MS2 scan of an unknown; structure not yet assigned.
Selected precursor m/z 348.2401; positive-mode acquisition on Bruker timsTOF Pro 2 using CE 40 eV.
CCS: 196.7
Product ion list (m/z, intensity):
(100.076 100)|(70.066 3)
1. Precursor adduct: [M+H]+
2. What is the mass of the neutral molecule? 347.2321
3. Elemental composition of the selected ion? C18H30N5O2+
4. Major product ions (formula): 100.076 C5H10NO+; 70.066 C4H8N+
5. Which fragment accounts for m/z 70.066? C4H8N+
6. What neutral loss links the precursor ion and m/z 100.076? C13H20N4O
7. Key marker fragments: 100.076 = methylene-morpholinium
8. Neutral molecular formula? C18H29N5O2
9. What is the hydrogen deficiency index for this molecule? 7
10. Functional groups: amide; tertiary amine; piperazine; morpholine; pyrimidine
11. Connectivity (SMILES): Cc1cc(C(C)C)nc(N2CCN(C(=O)CN3CCOCC3)CC2)n1
